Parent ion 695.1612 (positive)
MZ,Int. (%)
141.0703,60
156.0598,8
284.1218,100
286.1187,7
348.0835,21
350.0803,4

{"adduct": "[2M+H]+", "formula": "C16H17N3O2S2", "precursor_ion": "C32H35N6O4S4+", "groups": "sulfone, benzene ring", "smiles": "CCCNc1nnc(S(=O)(=O)Cc2cccc3ccccc23)s1", "instrument": "Bruker timsTOF Pro 2", "collision_energy": "40 eV", "ccs": "245.3"}
